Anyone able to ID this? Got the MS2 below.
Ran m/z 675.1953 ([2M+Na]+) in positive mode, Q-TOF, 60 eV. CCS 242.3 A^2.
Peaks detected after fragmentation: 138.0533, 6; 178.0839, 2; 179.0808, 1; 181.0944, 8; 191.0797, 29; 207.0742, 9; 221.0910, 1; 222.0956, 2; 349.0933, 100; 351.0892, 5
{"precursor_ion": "C30H38Cl2N4NaO8+", "fragments": "207.0742 C8H12N2NaO3+, 191.0797 C8H12N2NaO2+, 181.0944 C7H14N2NaO2+", "formula": "C15H19ClN2O4", "smiles": "COCC1(C(N)=O)CCCN1C(=O)COc1ccccc1Cl"}
